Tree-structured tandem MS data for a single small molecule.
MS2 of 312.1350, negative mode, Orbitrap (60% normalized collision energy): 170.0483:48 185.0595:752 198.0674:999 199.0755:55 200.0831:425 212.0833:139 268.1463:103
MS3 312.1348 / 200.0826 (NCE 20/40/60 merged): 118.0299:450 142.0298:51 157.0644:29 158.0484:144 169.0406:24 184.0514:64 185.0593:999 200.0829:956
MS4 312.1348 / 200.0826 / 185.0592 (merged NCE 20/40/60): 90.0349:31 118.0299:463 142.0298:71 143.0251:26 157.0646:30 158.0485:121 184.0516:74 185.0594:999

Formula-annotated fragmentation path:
C17H18N3O3-, minus C6H8O2 gives C11H10N3O-, minus CH3 gives C10H7N3O-
ADDUCT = [M-H]-
FORMULA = C17H19N3O3
SMILES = COc1ccc(-c2cc(N3CCCC(C(=O)O)C3)ncn2)cc1
